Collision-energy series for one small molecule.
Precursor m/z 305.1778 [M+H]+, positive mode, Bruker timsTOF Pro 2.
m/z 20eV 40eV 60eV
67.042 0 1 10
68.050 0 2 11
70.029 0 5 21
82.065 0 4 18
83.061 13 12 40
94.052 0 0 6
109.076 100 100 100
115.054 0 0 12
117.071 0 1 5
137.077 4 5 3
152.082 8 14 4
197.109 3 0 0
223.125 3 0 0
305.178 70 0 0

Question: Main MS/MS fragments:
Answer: 152.082 C7H10N3O+, 115.054 C9H7+, 109.076 C6H9N2+, 83.061 C4H7N2+, 70.029 C3H4NO+
Question: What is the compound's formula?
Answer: C16H21FN4O
Question: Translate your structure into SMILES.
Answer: C(Cc1ccc(F)cc1C)NC(=O)NC(C)c1cnn(C)c1
